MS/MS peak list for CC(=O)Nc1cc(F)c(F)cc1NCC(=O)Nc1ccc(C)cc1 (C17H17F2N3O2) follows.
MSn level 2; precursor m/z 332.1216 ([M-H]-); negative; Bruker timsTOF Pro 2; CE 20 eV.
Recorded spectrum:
106.0667 9
181.0583 43
183.0374 96
199.0687 12
225.0481 100
290.1113 30
314.1112 36
332.1216 39
